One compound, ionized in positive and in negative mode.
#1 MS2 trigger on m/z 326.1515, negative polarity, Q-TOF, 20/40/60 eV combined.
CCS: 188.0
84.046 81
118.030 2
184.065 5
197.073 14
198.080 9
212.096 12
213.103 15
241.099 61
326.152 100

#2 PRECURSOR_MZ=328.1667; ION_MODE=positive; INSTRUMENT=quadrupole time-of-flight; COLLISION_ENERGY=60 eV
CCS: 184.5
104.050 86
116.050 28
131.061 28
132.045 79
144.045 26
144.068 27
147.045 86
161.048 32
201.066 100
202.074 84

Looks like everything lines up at 327.1588 from 326.1515 as [M-H]-, 327.1594 from 328.1667 as [M+H]+ neutral.
Question: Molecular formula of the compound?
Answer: C18H21N3O3
Question: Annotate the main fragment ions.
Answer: from the [M+H]+ precursor, 202.074 C11H10N2O2+, 201.066 C11H9N2O2+, 144.068 C9H8N2+, 131.061 C8H7N2+, 104.050 C7H6N+
Question: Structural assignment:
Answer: CCCC(NC(=O)C1CC1)c1nc(-c2ccc3c(c2)OCO3)c[nH]1
